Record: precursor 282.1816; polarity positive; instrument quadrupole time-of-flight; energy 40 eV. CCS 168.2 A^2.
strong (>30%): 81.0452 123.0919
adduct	[M+H]+
formula	C14H23N3O3
smiles	COCC1(C(=O)O)CCCN1Cc1cnn(C(C)C)c1
